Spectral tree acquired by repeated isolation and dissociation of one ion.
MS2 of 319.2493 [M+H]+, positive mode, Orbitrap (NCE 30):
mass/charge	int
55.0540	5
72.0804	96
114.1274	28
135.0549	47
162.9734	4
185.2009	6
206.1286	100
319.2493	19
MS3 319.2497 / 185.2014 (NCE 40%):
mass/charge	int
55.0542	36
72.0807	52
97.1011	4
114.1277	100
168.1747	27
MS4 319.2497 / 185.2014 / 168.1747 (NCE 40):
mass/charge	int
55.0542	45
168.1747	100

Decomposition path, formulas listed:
C18H31N4O+, minus C7H6N2O gives C11H25N2+, minus H3N gives C11H22N+
formula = C18H30N4O
smiles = CC1CC(C)CN(C(C)(C)CNC(=O)NCc2cccnc2)C1
